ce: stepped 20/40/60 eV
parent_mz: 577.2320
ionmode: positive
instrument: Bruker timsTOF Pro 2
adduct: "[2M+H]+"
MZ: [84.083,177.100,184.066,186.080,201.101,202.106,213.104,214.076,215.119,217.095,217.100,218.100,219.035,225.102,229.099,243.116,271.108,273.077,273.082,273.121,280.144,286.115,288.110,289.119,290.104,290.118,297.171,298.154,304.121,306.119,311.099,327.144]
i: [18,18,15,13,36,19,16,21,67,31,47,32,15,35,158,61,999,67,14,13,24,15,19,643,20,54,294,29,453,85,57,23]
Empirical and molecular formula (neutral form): C15H16N2O4. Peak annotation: 289.119 C15H17N2O4+, 271.108 C15H15N2O3+, 229.099 C13H13N2O2+. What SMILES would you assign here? C(=O)(O)C1CC1C(=O)Nc1cccc(N2CCCC2=O)c1.
